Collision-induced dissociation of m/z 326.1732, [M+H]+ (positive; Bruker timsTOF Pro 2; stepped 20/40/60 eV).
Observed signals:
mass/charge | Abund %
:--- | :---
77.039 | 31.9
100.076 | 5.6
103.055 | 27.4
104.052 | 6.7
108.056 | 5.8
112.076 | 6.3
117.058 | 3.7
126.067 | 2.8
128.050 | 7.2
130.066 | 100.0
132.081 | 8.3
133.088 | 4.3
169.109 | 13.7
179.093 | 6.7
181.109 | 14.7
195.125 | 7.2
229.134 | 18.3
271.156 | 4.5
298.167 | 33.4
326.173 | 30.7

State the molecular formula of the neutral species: C16H19N7O. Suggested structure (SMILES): c1ccc(-n2cc(CN3CCOC(Cn4cncn4)C3)nn2)cc1. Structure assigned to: 4-[(1-phenyl-1H-1,2,3-triazol-4-yl)methyl]-2-[(1H-1,2,4-triazol-1-yl)methyl]morpholine.
